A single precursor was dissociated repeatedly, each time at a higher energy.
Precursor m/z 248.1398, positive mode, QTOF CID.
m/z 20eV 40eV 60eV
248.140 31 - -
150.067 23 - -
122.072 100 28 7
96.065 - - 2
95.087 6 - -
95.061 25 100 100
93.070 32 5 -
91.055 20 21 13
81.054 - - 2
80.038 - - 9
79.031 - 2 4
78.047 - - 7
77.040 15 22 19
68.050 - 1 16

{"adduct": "[M+H]+", "fragments": "150.067 C7H8N3O+, 122.072 C6H8N3+, 93.070 C7H9+, 91.055 C7H7+, 77.040 C6H5+, 68.050 C4H6N+", "formula": "C13H17N3O2", "smiles": "n1ccc(C(=O)NC2CC(OC)C23CCC3)nc1"}
